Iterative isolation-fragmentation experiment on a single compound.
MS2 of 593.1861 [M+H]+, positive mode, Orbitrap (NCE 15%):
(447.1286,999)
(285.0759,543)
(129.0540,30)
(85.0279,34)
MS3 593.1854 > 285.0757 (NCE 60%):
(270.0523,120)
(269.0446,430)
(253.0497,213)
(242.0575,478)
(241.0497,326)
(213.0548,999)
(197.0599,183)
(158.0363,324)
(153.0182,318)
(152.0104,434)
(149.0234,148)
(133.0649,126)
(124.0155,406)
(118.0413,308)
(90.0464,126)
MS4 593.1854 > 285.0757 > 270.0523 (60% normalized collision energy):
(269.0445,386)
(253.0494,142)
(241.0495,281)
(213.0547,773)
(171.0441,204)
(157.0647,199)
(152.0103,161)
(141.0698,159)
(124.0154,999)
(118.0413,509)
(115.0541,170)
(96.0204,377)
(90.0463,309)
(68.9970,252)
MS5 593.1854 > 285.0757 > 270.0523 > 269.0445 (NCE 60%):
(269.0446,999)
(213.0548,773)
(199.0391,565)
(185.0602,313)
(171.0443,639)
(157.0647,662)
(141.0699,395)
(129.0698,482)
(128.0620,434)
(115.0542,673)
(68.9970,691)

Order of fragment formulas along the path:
C28H33O14+ -(C12H20O9)-> C16H13O5+ -(CH3)-> C15H10O5+ -(H)-> C15H9O5+
formula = C28H32O14
smiles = c1(-c2coc3cc(OC4OC(COC5OC(C)C(O)C(O)C5O)C(O)C(O)C4O)cc(O)c3c2=O)ccc(OC)cc1
